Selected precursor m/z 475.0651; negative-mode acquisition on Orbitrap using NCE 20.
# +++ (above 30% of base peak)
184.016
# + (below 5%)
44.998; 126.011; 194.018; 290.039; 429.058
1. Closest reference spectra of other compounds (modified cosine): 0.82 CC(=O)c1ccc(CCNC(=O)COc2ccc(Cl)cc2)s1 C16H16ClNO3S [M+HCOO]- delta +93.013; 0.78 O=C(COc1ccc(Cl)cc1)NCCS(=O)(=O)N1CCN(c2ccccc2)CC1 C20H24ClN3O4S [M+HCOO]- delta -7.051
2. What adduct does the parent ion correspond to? [M+HCOO]-
3. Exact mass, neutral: 430.0667
4. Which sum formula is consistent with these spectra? C20H16ClFN4O2S
5. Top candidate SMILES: O=C(COc1ccc(Cl)cc1)NCCc1csc2nc(-c3ccc(F)cc3)nn12
